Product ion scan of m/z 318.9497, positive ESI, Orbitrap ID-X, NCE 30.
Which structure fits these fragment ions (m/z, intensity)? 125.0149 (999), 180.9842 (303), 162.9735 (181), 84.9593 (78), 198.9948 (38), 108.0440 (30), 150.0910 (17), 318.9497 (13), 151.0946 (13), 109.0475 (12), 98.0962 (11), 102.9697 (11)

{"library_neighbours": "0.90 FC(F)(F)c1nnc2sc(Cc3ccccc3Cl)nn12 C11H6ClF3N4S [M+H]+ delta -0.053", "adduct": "[M+H]+", "formula": "C10H8ClIN2", "fragments": "125.0149 C7H6Cl+", "smiles": "Clc1ccccc1Cn1cc(I)cn1"}
